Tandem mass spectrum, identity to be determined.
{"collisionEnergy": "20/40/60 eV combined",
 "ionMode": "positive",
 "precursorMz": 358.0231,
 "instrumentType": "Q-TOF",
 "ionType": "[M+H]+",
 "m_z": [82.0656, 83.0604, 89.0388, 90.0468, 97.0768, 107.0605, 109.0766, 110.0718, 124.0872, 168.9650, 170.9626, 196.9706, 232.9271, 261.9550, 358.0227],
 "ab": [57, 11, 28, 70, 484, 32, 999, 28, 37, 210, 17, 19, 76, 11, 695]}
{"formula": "C13H16BrN3O2S", "smiles": "Cc1cc(Br)cc(S(=O)(=O)NCc2cnn(C)c2C)c1"}
